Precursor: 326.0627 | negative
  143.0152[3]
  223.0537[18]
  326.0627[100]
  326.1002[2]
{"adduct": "[M-H]-", "formula": "C13H17N3O3S2", "groups": "methoxy, sulfonamide, benzene ring", "smiles": "COCc1nnc(NS(=O)(=O)c2c(C)cc(C)cc2C)s1", "name": "N-[5-(methoxymethyl)-1,3,4-thiadiazol-2-yl]-2,4,6-trimethylbenzenesulfonamide", "instrument": "Orbitrap ID-X", "collision_energy": "20% (normalized)"}
